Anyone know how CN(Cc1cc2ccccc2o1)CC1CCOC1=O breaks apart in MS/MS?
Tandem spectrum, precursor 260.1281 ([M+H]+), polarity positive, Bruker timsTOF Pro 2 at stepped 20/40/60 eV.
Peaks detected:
[77.0392,111] <C6H5+>, [103.0546,69] <C8H7+>, [131.0500,1000] <C9H7O+>
